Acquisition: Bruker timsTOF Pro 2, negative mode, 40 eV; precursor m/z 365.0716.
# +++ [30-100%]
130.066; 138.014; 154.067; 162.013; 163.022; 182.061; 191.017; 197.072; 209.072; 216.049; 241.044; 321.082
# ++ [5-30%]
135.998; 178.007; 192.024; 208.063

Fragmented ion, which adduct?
[M-H]-
Elemental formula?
C18H14N4O3S
Structural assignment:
O=C(O)C1Cc2ccccc2CN1C(=O)c1csc(-c2ncccn2)n1
